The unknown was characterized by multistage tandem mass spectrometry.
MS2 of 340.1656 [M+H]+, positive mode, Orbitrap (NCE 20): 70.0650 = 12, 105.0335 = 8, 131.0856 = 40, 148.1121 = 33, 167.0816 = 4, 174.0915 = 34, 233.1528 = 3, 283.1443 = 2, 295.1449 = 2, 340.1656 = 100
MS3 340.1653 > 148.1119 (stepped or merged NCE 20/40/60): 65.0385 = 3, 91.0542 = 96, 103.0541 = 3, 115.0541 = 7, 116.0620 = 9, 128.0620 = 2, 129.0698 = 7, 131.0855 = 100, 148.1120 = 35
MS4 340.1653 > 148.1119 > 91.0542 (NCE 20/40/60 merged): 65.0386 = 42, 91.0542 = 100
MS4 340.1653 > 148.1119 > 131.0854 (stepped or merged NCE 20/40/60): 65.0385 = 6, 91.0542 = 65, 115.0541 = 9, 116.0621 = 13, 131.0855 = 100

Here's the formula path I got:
C19H22N3O3+ -(C9H8N2O3)-> C10H14N+ -(C3H7N)-> C7H7+
C19H22N3O3+ -(C9H8N2O3)-> C10H14N+ -(H3N)-> C10H11+
Chemical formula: C19H21N3O3. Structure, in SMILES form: NC(=O)COc1ccc(NC(=O)N2CCCC2c2ccccc2)cc1.
